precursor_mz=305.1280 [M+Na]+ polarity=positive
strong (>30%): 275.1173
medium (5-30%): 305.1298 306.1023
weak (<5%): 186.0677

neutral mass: 282.1380
formula: C14H19FN2O3
smiles: CC(C)CNC(=O)NCc1cc(F)cc2c1OCOC2
instrument: Bruker timsTOF Pro 2
collision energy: 20 eV
ccs: 171.5
